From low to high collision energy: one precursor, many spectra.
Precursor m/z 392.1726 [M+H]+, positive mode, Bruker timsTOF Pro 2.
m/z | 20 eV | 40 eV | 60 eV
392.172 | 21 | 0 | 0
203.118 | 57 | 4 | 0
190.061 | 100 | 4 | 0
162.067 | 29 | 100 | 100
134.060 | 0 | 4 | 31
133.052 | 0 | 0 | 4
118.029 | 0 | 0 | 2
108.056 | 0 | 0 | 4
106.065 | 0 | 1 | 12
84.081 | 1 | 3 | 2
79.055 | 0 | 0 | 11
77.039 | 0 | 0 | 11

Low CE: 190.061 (C9H8N3O2+) most intense. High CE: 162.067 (C8H8N3O+) most intense.
Which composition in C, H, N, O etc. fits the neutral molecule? C21H21N5O3. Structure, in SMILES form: C(#N)c1cccc(OC2CCN(C(=O)Cc3c(C)[nH]c4ccnn4c3=O)CC2)c1.
